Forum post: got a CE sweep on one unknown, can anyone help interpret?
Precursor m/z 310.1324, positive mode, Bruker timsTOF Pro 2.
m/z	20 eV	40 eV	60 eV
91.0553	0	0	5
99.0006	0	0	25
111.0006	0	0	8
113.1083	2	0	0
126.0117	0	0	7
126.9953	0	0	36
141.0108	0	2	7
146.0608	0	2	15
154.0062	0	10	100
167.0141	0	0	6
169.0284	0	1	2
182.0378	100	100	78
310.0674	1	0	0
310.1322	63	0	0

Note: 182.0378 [C9H9ClNO+] is the top peak at low CE, replaced by 154.0062 [C7H5ClNO+] once the energy is high.
How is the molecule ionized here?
[M+H]+
Top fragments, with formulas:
182.0378 C9H9ClNO+, 154.0062 C7H5ClNO+, 146.0608 C9H8NO+, 126.9953 C6H4ClO+, 99.0006 C5H4Cl+
Molecular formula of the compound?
C15H20ClN3O2
Please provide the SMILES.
NCC1CCN(C(=O)CN2CCOc3ccc(Cl)cc32)C1
